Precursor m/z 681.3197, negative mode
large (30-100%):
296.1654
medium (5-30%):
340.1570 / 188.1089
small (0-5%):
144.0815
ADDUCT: [2M-H]-
FORMULA: C20H23NO4
PRECURSOR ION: C40H45N2O8-
SMILES: COc1ccccc1C(C)NC(=O)CC(C)(C(=O)O)c1ccccc1
INSTRUMENT: Bruker timsTOF Pro 2
COLLISION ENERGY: 20/40/60 eV combined
CCS: 256.4
